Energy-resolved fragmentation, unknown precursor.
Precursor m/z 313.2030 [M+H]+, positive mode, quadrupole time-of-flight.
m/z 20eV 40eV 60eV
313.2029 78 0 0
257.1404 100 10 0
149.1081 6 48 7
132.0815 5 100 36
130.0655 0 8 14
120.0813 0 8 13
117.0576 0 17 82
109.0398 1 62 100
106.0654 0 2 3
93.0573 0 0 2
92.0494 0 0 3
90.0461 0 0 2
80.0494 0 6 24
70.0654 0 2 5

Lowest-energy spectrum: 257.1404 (C14H17N4O+) on top. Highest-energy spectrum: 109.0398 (C5H5N2O+) on top.
What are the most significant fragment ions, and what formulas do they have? 257.1404 C14H17N4O+, 149.1081 C9H13N2+, 132.0815 C9H10N+, 130.0655 C9H8N+, 120.0813 C8H10N+, 117.0576 C8H7N+, 109.0398 C5H5N2O+, 80.0494 C5H6N+. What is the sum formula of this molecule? C18H24N4O. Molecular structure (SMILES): Cc1cc(C(=O)N2CCCC2c2ccccn2)nn1C(C)(C)C. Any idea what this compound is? 2-[1-(1-tert-butyl-5-methyl-1H-pyrazole-3-carbonyl)pyrrolidin-2-yl]pyridine.
